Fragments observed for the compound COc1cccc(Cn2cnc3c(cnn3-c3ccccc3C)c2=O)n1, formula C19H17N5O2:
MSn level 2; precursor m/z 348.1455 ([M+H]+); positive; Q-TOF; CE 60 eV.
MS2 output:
n;m/z;norm. int.;ion
1;122.0609;1000;C7H8NO+
2;77.0393;787;C6H5+
3;107.0373;723;C4H3N4+
4;79.0422;706;C5H5N+
5;94.0658;649;C6H8N+
6;92.0502;438;C6H6N+
7;93.0576;179;C6H7N+
8;79.0551;155;C6H7+
